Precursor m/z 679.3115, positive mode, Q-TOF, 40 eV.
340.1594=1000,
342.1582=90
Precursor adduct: [2M+H]+. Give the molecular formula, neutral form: C18H21N5S. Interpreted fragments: 340.1594 C18H22N5S+.
